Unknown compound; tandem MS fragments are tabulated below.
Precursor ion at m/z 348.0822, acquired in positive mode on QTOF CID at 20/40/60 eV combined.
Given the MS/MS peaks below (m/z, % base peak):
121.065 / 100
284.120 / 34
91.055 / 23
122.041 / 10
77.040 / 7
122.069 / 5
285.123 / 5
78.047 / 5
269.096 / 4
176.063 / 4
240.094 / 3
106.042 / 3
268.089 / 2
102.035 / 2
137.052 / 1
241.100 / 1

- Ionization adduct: [M+H]+
- What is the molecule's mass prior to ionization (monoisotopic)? 347.0740
- formula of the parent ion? C16H15FN3O3S+
- Top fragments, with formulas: 91.055 C7H7+
- m/z 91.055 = C7H7+
- What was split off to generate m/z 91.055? C9H8FN3O3S
- Characteristic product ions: 91.055 = benzyl/tropylium
- Composition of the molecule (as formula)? C16H14FN3O3S
- Index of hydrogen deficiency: 11
- Which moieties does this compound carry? sulfone, methoxy, benzene ring, aryl fluoride
- Connectivity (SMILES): COc1cccc(CS(=O)(=O)c2nnc(-c3ccccc3F)[nH]2)c1
